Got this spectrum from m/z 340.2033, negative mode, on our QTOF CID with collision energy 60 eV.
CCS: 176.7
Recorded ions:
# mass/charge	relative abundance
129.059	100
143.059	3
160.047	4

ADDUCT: [M-H]-
NEUTRAL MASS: 341.2103
PRECURSOR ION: C20H26N3O2-
FRAGMENTS: 129.059 C9H7N-
FORMULA: C20H27N3O2
RDBE: 9
GROUPS: amide, tertiary amine, benzene ring, indole, piperidine
NAME: (2R,3R)-2-({1-[(1H-indol-4-yl)methyl]piperidin-4-yl}methyl)oxolane-3-carboxamide
SMILES: NC(=O)C1CCOC1CC1CCN(Cc2cccc3[nH]ccc23)CC1
